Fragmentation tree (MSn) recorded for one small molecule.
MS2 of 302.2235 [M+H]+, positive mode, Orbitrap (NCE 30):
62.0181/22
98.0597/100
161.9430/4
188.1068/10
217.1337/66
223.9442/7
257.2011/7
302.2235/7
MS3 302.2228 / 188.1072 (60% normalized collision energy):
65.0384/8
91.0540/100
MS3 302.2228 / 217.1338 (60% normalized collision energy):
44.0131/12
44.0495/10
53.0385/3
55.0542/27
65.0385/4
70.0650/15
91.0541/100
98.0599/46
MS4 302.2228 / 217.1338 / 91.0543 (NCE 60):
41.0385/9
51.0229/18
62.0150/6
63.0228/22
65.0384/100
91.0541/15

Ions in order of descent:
C18H28N3O+, minus C6H14N2 gives C12H14NO+
C18H28N3O+, minus C5H11N gives C13H17N2O+, minus C6H10N2O gives C7H7+
{"formula": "C18H27N3O", "smiles": "C1CCN(C2(C(N)=O)CCN(Cc3ccccc3)CC2)CC1"}
